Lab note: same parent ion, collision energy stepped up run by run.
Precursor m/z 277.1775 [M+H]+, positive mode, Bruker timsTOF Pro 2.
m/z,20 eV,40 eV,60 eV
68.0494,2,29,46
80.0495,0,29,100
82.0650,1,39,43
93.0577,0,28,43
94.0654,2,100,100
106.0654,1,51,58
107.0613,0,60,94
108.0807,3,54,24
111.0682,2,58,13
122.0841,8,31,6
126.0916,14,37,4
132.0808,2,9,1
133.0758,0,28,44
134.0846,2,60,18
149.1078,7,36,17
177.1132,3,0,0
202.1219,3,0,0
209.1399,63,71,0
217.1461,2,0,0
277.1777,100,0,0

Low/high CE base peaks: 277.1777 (C13H21N6O+) / 80.0495 (C5H6N+).
{"fragments": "209.1399 C10H17N4O+, 149.1078 C9H13N2+, 134.0846 C8H10N2+, 133.0758 C8H9N2+, 126.0916 C7H12NO+, 122.0841 C7H10N2+, 108.0807 C7H10N+, 107.0613 C6H7N2+", "formula": "C13H20N6O", "smiles": "COC1CN(CCn2cccn2)CC1c1cn(C)nn1", "name": "4-[(3S,4S)-4-methoxy-1-[2-(1H-pyrazol-1-yl)ethyl]pyrrolidin-3-yl]-1-methyl-1H-1,2,3-triazole"}
